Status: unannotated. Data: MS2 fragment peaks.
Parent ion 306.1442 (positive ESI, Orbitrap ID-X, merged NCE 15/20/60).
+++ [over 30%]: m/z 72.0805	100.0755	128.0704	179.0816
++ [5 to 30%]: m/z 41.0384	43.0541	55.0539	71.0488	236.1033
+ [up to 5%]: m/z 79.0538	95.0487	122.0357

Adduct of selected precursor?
[M+H]+
Exact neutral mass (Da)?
305.1376
Looking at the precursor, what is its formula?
C15H20N3O4+
For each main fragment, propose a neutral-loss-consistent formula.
236.1033 C11H14N3O3+, 179.0816 C9H11N2O2+, 100.0755 C5H10NO+, 72.0805 C4H10N+, 71.0488 C4H7O+
Peak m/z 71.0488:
C4H7O+
Loss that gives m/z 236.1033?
C4H6O
Which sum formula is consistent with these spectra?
C15H19N3O4
RDBE:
8
Groups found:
amide, methoxy, benzene ring
Translate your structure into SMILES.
COc1ccc(-c2noc(CNC(=O)C(C)C)n2)cc1OC
